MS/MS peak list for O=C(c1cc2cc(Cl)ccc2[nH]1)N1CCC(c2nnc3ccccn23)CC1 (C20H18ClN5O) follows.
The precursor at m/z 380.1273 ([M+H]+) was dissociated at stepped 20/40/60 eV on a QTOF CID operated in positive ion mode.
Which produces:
**abundant [above 30% of base peak]** 203.130 229.109 380.128
**less abundant [5-30%]** 120.056 123.000 150.011 158.072 178.006 186.103
**low abundance [below 5%]** 82.066 93.045 159.079
Collision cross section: 199.6
